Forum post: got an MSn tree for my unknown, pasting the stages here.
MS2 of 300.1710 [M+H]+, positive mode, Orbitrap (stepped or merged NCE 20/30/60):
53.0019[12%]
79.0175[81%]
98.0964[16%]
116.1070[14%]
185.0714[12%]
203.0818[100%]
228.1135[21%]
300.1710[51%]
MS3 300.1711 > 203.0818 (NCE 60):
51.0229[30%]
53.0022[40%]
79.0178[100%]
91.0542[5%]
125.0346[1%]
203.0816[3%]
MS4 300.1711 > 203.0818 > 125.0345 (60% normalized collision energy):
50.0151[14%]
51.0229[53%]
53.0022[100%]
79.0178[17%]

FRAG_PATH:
C17H22N3O2+ -(C6H11N)-> C11H11N2O2+
1. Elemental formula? C17H21N3O2
2. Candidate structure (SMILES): c1ccc(Cc2cc(C(=O)N3CCOC(CC)C3)n[nH]2)cc1
